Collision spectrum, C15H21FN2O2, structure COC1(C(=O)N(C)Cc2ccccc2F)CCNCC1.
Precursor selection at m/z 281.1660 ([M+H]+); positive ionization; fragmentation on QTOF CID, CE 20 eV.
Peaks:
85.0655 20
109.0455 11
110.0608 4
114.0919 63
140.0875 100
142.0870 2
152.0875 13
220.1137 3
281.1665 20
